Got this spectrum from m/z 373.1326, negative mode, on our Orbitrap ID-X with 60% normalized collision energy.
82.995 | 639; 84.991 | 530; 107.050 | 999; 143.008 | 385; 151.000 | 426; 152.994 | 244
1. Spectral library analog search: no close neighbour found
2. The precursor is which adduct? [M+Cl]-
3. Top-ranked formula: C20H22N2O3
4. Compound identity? N-(2-methyl-3-{[(3-methylphenoxy)acetyl]amino}phenyl)cyclopropanecarboxamide
5. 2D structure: c1ccc(NC(=O)C2CC2)c(C)c1NC(=O)COc1cccc(C)c1
